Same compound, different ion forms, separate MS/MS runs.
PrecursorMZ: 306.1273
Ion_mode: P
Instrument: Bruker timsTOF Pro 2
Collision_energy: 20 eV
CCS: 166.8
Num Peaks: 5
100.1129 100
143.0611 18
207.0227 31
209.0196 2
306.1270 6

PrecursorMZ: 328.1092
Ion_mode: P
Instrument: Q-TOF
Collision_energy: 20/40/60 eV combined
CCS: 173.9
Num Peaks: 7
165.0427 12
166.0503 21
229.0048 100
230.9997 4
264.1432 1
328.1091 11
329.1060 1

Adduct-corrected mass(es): 305.1200 from 306.1273 as [M+H]+; 305.1200 from 328.1092 as [M+Na]+.
Q: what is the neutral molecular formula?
C15H19N3O2S
Peak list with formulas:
from the [M+H]+ precursor, 207.0227 C9H7N2O2S+, 143.0611 C9H7N2+, 100.1129 C6H14N+
Candidate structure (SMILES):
O=S(=O)(Nc1cccc2cccnc12)N1CCCCCC1
